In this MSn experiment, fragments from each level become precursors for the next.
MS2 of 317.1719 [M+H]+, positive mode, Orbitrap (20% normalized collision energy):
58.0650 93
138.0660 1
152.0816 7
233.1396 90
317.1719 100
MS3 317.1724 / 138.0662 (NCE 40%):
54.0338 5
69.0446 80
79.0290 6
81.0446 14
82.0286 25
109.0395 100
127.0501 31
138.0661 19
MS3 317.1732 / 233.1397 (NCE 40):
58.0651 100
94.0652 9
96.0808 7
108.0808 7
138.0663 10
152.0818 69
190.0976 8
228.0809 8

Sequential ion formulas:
C15H21N6O2+, minus C9H13N3O gives C6H8N3O+
C15H21N6O2+, minus C3H4N2O gives C12H17N4O+
What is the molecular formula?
C15H20N6O2
Compound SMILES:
COc1ccnc(N2CC3CN(Cc4nc(C)no4)CC3C2)n1
